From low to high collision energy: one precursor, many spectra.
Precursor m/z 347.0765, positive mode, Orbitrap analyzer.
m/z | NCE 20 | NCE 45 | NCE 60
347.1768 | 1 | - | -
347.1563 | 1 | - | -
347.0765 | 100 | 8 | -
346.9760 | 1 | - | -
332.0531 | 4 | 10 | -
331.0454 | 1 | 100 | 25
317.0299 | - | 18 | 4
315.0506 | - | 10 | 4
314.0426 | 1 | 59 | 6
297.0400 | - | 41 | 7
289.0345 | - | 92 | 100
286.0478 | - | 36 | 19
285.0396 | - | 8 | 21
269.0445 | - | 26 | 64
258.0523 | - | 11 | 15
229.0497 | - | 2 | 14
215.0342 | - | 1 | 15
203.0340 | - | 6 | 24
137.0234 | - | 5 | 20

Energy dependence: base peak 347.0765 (C17H15O8+) at low CE -> 289.0345 (C14H9O7+) at high CE.
{"adduct": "[M+H]+", "fragments": "332.0531 C16H12O8+; 331.0454 C16H11O8+; 317.0299 C15H9O8+; 315.0506 C16H11O7+; 314.0426 C16H10O7+; 297.0400 C16H9O6+; 289.0345 C14H9O7+; 286.0478 C15H10O6+", "formula": "C17H14O8", "class": "Phenylpropanoids and polyketides > Flavonoids > O-methylated flavonoids", "np_class": "Shikimates and Phenylpropanoids / Flavonoids", "smiles": "c1(O)cc(-c2oc3cc(O)c(OC)c(O)c3c(=O)c2OC)ccc1O", "name": "Axillarin", "main_family": "Asteraceae"}
